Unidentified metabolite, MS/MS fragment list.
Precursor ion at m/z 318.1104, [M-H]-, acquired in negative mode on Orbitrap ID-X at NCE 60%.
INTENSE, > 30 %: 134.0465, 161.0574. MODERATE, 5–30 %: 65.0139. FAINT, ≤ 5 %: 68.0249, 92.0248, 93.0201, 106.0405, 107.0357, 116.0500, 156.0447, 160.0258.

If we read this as [M-H]-, the neutral should be 318.1104 + 1.0073 = 319.1177 Da.
My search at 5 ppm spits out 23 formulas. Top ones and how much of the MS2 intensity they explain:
C16H13N7O -1.5 ppm, 100%
C18H16F3NO -2.3 ppm, 61%
C11H13F4N7 +2.6 ppm, 97%
C10H18ClF4N5 -3.2 ppm, 63%
Assigned: C16H13N7O; ppm error -1.5; rings + double bonds 14.
MS2 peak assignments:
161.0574 C6H5N6-, loss of C10H7NO
156.0447 C10H6NO-, loss of C6H6N6
68.0249 C2H2N3-, loss of C14H10N4O
The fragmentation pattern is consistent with O=C(Cn1ccc2ccccc21)Nc1cc(-n2cncn2)ncn1, formula C16H13N7O.
